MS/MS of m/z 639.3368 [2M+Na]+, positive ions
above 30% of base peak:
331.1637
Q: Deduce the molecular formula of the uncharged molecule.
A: C16H24N2O4
Q: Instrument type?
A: Bruker timsTOF Pro 2
Q: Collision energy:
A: 20/40/60 eV combined
Q: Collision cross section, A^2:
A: 235.3
